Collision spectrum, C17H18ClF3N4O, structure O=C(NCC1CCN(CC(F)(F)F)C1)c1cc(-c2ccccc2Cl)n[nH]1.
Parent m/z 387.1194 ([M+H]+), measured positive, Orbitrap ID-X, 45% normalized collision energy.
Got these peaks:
# m/z;RelativeIntensity
112.037;6
164.068;16
166.084;29
183.110;6
191.037;5
207.032;32
218.048;12
223.027;100
